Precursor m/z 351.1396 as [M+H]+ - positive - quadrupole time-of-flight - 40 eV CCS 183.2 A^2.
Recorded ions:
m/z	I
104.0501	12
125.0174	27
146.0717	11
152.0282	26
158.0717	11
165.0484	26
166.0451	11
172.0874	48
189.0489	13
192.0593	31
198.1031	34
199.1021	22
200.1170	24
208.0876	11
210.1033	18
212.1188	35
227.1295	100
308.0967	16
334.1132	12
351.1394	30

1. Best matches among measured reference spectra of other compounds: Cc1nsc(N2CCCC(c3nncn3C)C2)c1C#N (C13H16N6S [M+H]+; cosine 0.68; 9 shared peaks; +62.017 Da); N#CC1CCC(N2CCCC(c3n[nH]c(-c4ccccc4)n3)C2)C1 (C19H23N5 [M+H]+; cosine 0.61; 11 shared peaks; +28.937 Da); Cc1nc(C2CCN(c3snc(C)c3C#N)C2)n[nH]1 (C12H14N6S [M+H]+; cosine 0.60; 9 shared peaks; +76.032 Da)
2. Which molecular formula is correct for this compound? C18H18N6S
3. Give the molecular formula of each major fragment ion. 227.1295 C13H15N4+; 212.1188 C13H14N3+; 198.1031 C12H12N3+; 192.0593 C9H10N3S+; 172.0874 C10H10N3+
4. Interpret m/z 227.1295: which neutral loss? C5H4N2S
5. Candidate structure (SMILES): Cc1nsc(N2CCCC(c3n[nH]c(-c4ccccc4)n3)C2)c1C#N
